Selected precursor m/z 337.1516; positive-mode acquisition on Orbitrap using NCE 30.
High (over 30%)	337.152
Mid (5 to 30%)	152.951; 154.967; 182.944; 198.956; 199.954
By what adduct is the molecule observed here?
[M+Na]+
What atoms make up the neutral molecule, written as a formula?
C18H22N2O3
Identify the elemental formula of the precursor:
C18H22N2NaO3+
